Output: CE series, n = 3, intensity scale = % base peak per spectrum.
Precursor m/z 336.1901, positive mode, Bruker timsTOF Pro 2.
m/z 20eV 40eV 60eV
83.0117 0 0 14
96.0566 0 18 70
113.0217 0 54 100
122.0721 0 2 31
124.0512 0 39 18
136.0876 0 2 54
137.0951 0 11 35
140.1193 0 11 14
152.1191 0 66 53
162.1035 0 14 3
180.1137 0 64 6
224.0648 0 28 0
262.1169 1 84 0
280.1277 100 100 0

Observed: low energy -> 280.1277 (C11H17F3N3O2+) base peak; high energy -> 113.0217 (C3H4F3O+) base peak.
The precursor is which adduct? [M+H]+
Key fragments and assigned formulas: 280.1277 C11H17F3N3O2+, 262.1169 C11H15F3N3O+, 224.0648 C7H9F3N3O2+, 140.1193 C7H14N3+, 113.0217 C3H4F3O+
Molecular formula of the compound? C15H24F3N3O2
Deduced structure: CC(C)(C)c1cc(NC(=O)COCC(F)(F)F)n(C(C)(C)C)n1
